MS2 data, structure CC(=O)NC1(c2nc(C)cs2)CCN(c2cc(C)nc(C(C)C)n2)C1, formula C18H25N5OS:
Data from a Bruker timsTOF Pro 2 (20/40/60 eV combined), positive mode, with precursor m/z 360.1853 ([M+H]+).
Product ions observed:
100.021 3
110.060 2
133.076 2
136.093 3
138.038 3
150.038 6
152.119 4
164.119 9
178.134 3
191.064 3
202.134 4
209.075 6
215.064 3
219.161 4
261.171 13
285.117 8
301.148 44
303.146 3
360.186 100
Ion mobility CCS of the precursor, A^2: 191.9
